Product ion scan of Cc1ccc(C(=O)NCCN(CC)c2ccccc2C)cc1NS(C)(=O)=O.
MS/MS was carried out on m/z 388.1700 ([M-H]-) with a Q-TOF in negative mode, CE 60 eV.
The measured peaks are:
(63.963, 548), (76.970, 74), (78.986, 1000), (104.052, 41), (105.059, 44), (106.067, 139), (116.050, 99), (132.082, 186), (134.097, 147), (159.055, 21), (161.073, 41), (183.036, 288), (239.050, 260)
